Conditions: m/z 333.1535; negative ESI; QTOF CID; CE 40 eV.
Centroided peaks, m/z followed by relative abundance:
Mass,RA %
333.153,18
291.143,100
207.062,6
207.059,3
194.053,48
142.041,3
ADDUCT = [M-H]-
PRECURSOR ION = C17H19F2N4O-
NEUTRAL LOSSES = C2H2O (ketene) to 291.143
FORMULA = C17H20F2N4O
RDBE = 9
GROUPS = amide, benzene ring, piperidine, pyrimidine
SMILES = CC(=O)N1CCC(CNc2nc(C(F)F)nc3ccccc23)CC1
